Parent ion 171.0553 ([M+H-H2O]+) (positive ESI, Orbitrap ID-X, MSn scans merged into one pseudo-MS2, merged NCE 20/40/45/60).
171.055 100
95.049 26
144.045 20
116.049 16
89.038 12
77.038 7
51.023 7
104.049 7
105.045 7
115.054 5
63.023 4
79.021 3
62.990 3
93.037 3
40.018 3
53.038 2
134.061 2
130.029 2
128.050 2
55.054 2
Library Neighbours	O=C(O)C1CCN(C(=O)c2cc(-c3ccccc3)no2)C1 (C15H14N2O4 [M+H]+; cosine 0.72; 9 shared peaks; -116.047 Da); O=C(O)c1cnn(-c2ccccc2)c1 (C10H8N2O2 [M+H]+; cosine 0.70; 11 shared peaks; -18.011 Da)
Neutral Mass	188.0586
Formula	C10H8N2O2
Smiles	O=C(O)c1cn[nH]c1-c1ccccc1
